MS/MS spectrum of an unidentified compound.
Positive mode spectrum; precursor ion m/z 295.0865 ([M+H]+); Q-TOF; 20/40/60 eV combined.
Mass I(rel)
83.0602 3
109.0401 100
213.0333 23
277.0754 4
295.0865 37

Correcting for [M+H]+, the parent compound comes out at 295.0865 - 1.0073 = 294.0792 Da.
48 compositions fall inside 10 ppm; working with C12H14N4O3S (+1.9 ppm; RDBE 8).
Peak-by-peak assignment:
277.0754 C12H13N4O2S+, loss of water (H2O)
213.0333 C8H9N2O3S+, loss of C4H6N2
109.0401 C5H5N2O+, loss of C7H10N2O2S
Cleaved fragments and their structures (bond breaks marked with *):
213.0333 *C(=O)Nc1nc(CC)c(C(=O)OC)s1
109.0401 *C(=O)c1ccnn1C
All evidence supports C12H14N4O3S with the connectivity CCc1nc(NC(=O)c2ccnn2C)sc1C(=O)OC.
